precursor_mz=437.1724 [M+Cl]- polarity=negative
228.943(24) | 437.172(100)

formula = C23H30O6
rdbe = 9
instrument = Orbitrap ID-X
collision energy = 20% (normalized)
